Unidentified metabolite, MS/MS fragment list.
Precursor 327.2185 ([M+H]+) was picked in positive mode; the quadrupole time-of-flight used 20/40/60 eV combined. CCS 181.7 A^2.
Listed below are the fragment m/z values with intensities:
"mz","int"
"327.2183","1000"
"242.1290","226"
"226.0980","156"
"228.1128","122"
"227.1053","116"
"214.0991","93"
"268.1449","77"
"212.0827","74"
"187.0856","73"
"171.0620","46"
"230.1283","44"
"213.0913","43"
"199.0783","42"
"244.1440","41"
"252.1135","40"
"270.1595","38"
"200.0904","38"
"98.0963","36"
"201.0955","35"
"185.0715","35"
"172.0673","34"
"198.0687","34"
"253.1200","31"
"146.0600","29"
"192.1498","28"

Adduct [M+H]+ -> M = 327.2185 - 1.0073 = 326.2112 Da
21 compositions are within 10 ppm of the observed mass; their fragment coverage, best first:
C19H26N4O +1.7 ppm, 85%
C18H31ClN2O -3.9 ppm, 76%
C17H31N2O2P -3.3 ppm, 69%
C19H26N4O was retained as the molecular formula: +1.7 ppm, RDBE 9, best fragment agreement.
Explaining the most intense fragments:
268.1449 C16H18N3O+, loss of C3H9N
242.1290 C14H16N3O+, loss of C5H11N
228.1128 C13H14N3O+, loss of C6H13N
227.1053 C13H13N3O+, loss of C6H14N
226.0980 C13H12N3O+, loss of C6H15N
214.0991 C12H12N3O+, loss of C7H15N
212.0827 C12H10N3O+, loss of C7H17N
Annotated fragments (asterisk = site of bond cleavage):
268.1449 *CCCN(CC*)c1ccc(-c2ccccc2OC)nn1
Identified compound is 1-[6-(2-methoxyphenyl)pyridazin-3-yl]-4-(propan-2-yl)-1,4-diazepane; C19H26N4O; COc1ccccc1-c1ccc(N2CCCN(C(C)C)CC2)nn1
